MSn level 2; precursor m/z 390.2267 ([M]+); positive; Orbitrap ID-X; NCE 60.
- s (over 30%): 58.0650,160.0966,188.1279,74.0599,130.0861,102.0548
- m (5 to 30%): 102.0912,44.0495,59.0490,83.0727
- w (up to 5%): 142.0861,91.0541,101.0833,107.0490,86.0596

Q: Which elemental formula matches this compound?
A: C22H32NO5+
Q: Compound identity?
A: Sofpironium
Q: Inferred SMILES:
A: CCOC(=O)C[N+]1(C)CCC(OC(=O)C(O)(c2ccccc2)C2CCCC2)C1
